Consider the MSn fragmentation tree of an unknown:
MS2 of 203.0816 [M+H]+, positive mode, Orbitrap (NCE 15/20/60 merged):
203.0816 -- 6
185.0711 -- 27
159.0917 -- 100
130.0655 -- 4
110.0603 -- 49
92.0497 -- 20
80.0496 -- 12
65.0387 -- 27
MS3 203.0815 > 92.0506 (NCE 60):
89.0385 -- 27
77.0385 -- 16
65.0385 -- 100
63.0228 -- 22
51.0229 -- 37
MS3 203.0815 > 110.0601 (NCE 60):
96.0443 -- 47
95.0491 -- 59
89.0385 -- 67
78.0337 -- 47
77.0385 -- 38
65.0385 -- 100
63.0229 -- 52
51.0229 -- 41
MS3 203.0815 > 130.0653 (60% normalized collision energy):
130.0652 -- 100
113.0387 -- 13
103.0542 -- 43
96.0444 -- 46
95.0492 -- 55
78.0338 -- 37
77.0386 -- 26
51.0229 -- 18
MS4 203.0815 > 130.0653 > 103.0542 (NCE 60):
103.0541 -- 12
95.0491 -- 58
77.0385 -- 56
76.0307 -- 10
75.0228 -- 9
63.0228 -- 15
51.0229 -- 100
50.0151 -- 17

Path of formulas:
C11H11N2O2+ -(C5H3NO)-> C6H8NO+
1. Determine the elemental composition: C11H10N2O2
2. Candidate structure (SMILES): O=C(O)c1cccn1Cc1ccccn1
3. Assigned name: 1-(pyridin-2-ylmethyl)-1H-pyrrole-2-carboxylic acid
